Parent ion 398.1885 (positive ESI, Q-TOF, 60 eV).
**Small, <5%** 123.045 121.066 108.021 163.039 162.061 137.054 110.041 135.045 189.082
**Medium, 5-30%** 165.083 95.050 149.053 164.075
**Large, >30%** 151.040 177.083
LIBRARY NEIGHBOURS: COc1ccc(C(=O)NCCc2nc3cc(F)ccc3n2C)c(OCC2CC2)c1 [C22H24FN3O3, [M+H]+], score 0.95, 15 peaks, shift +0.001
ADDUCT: [M+H]+
FORMULA: C22H24FN3O3
FRAGMENTS: 177.083 C10H10FN2+; 165.083 C9H10FN2+; 164.075 C9H9FN2+; 151.040 C8H7O3+; 149.053 C8H6FN2+
SMILES: COc1ccc(C(=O)NCCc2nc3c(F)cccc3n2C)c(OCC2CC2)c1
